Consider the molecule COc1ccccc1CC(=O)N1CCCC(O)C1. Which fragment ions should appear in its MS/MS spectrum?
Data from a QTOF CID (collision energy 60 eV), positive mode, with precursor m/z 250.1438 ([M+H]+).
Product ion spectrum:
strong (>30%): 91.0546
medium (5-30%): 65.0385 84.0809
weak (<5%): 77.0381 121.0658
CCS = 154.1
